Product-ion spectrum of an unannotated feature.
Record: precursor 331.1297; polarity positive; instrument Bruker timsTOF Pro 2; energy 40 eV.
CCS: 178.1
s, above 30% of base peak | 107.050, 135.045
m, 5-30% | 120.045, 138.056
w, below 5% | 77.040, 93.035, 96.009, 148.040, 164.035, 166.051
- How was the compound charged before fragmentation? [M+H]+
- Precursor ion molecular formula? C17H19N2O5+
- Identify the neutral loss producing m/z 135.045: C9H12N2O3
- Elemental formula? C17H18N2O5
- Give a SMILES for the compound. O=C(c1ncoc1C1CCCO1)N(C)Cc1ccc(C(=O)O)cc1
